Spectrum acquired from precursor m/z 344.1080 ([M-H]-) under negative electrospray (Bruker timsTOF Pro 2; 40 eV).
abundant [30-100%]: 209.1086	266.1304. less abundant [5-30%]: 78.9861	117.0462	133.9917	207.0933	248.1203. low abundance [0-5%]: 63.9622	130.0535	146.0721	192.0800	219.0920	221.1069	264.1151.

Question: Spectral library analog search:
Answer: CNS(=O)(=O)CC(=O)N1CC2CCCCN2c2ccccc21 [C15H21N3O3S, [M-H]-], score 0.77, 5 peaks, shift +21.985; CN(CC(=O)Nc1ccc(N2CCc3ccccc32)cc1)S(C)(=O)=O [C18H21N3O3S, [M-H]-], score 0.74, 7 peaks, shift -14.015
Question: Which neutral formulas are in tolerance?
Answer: C17H19N3O3S (+1.6 ppm), C12H19F4N3O2S (+5.4 ppm), C14H21Cl2N5O (+8.6 ppm), C14H20ClF4NO2 (+9.9 ppm); 73 CHNOPSFCl formulas within 10 ppm
Question: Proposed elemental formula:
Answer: C17H19N3O3S
Question: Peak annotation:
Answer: 266.1304 C16H16N3O-, 248.1203 C16H14N3-, 209.1086 C14H13N2-, 207.0933 C14H11N2-, 117.0462 C7H5N2-
Question: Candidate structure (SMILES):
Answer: CS(=O)(=O)NCC(=O)Nc1ccccc1N1CCc2ccccc21
